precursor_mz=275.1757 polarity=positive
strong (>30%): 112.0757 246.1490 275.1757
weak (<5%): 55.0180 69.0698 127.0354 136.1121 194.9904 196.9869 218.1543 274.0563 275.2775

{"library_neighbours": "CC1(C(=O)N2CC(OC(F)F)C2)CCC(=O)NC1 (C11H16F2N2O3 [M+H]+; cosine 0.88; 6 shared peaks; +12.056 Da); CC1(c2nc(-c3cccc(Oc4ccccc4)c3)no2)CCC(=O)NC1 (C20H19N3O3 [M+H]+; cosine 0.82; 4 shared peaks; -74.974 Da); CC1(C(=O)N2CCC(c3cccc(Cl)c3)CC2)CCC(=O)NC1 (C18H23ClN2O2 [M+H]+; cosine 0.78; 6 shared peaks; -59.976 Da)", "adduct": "[M+H]+", "formula": "C16H22N2O2", "smiles": "CCc1cc(NC(=O)C2(C)CCC(=O)NC2)ccc1C", "instrument": "Orbitrap ID-X", "collision_energy": "NCE 20%"}
